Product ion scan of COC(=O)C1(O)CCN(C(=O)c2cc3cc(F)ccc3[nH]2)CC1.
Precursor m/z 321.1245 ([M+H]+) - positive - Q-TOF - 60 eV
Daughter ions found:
| m/z | rel. int. | ion |
|---|---|---|
| 81.034 | 77 |  |
| 82.066 | 142 | C5H8N+ |
| 83.050 | 47 | C5H7O+ |
| 107.030 | 999 |  |
| 110.061 | 115 |  |
| 113.060 | 250 | C6H9O2+ |
| 134.040 | 506 | C8H5FN+ |
| 162.036 | 269 | C9H5FNO+ |
CCS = 177.0
